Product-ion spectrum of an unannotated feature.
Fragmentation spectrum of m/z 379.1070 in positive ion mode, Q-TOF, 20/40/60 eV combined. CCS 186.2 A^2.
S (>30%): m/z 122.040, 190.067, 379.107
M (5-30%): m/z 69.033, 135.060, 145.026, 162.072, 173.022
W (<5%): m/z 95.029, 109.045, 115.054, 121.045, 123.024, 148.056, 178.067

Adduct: [M+H]+
Formula: C19H14F4N2O2
Smiles: c1(-c2nc(CCNC(=O)c3ccc(C(F)(F)F)cc3)co2)ccc(F)cc1
